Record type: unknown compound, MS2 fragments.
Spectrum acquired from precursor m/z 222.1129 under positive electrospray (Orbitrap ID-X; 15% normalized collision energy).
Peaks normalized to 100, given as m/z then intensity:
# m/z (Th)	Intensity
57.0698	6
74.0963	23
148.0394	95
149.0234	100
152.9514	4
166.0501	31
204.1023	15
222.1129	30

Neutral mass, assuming [M+H]+: 222.1129 - 1.0073 = 221.1056 Da.
Within 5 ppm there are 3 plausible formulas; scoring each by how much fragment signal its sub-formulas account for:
C12H15NO3 +1.9 ppm, 99%
C10H17F2NS +2.9 ppm, 59%
C9H16FNO4 -3.2 ppm, 11%
Note: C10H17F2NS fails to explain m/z 148.0394, but C12H15NO3 accounts for it as C8H6NO2+.
Of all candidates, C12H15NO3 explains the product ions best (+1.9 ppm, RDBE 6).
Interpreting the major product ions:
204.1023 C12H14NO2+, loss of water (H2O)
166.0501 C8H8NO3+, loss of butene (C4H8)
149.0234 C8H5O3+, loss of C4H11N
148.0394 C8H6NO2+, loss of C4H10O
74.0963 C4H12N+, loss of C8H4O3
57.0698 C4H9+, loss of C8H7NO3; butyl cation
Possible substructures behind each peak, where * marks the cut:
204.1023 *C(=O)c1ccccc1C(=O)NC(C)(C)C
166.0501 *NC(=O)c1ccccc1C(=O)O
149.0234 *C(=O)c1ccccc1C(=O)O
148.0394 *NC(=O)c1ccccc1C(*)=O
Pretty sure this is c1ccc(C(=O)NC(C)(C)C)c(C(=O)O)c1 - formula checks out as C12H15NO3.
